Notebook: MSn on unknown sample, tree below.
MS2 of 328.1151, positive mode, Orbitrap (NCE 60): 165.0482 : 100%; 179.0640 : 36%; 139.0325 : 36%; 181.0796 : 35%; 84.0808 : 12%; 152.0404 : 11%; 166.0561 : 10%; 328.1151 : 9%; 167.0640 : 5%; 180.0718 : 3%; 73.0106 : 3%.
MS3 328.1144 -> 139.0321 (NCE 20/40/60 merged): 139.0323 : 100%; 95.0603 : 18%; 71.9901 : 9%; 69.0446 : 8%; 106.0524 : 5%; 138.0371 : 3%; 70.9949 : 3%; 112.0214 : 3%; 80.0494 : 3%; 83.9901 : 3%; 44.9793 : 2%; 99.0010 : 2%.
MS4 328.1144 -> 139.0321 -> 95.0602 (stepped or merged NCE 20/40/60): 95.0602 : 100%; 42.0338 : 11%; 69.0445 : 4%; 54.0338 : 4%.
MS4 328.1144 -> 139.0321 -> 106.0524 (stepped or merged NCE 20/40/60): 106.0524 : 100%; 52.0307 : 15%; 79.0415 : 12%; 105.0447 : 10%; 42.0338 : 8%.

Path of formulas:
C14H22N3O2S2+ -(C8H15NO2S)-> C6H7N2S+ -(CS)-> C5H7N2+
C14H22N3O2S2+ -(C8H15NO2S)-> C6H7N2S+ -(HS)-> C6H6N2+
ADDUCT: [M+H]+
FORMULA: C14H21N3O2S2
NAME: 1-{[2-METHYL-6-(PROPAN-2-YL)IMIDAZO[2,1-B][1,3]THIAZOL-5-YL]SULFONYL}PIPERIDINE
SMILES: Cc1cn2c(S(=O)(=O)N3CCCCC3)c(C(C)C)nc2s1
